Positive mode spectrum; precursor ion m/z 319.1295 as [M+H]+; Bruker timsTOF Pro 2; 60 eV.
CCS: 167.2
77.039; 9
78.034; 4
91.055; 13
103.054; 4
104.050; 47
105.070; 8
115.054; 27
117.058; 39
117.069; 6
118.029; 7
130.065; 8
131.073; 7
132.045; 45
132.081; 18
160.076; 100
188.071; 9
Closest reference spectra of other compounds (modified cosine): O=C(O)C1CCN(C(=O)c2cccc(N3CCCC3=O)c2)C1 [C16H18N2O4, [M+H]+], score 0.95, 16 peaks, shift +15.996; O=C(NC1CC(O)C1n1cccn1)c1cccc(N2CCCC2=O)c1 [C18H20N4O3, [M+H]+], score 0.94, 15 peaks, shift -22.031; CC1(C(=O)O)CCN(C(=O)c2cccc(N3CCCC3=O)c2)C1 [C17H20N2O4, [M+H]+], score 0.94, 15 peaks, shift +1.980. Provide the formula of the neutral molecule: C16H18N2O5. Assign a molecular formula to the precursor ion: C16H19N2O5+. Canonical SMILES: O=C(O)C1CN(C(=O)c2cccc(N3CCCC3=O)c2)CCO1. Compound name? 4-[3-(2-oxopyrrolidin-1-yl)benzoyl]morpholine-2-carboxylic acid.
